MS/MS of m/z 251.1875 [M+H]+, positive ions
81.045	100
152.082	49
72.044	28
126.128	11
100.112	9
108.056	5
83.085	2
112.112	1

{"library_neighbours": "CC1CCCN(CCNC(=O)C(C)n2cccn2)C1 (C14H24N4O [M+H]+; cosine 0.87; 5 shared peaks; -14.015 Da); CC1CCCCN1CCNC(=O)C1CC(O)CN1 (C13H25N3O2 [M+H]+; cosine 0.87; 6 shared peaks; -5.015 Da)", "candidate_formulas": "C10H23FN4O2 (-1.1 ppm), C11H27N2O2P (-3.2 ppm), C13H22N4O (+3.4 ppm), C12H27ClN2O (-3.9 ppm), C12H26O5 (+8.8 ppm)", "formula": "C13H22N4O", "fragments": "152.082 C7H10N3O+; 81.045 C4H5N2+; 72.044 C3H6NO+", "groups": "amide, tertiary amine, piperidine, pyrazole", "name": "N-[2-(3-methylpiperidin-1-yl)ethyl]-2-(1H-pyrazol-1-yl)acetamide", "smiles": "CC1CCCN(CCNC(=O)Cn2cccn2)C1", "instrument": "Bruker timsTOF Pro 2", "collision_energy": "40 eV", "ccs": "158.2"}
